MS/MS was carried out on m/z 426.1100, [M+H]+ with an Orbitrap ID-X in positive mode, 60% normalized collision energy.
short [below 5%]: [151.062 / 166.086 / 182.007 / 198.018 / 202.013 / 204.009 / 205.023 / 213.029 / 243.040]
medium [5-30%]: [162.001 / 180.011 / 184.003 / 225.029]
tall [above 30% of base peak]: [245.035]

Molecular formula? C19H18F3N3O3S. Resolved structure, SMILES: COc1ccc(OC)c(NC(=O)CN(C)c2nc3c(C(F)(F)F)cccc3s2)c1.
